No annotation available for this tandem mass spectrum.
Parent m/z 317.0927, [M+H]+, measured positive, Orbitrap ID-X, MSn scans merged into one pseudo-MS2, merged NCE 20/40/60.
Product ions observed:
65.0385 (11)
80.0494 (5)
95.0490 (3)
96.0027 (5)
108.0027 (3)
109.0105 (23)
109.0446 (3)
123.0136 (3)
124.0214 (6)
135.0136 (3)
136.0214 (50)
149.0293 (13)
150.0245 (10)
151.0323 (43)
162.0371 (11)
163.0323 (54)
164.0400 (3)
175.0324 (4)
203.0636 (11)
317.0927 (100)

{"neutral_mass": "316.0857", "fragments": "203.0636 C11H11N2S+, 163.0323 C8H7N2S+, 162.0371 C9H8NS+, 151.0323 C7H7N2S+, 136.0214 C7H6NS+", "formula": "C14H15F3N2OS", "rdbe": "7", "groups": "alcohol, benzene ring, piperidine, thiazole, trifluoromethyl", "smiles": "OC(C1CCN(c2nc3ccccc3s2)CC1)C(F)(F)F"}
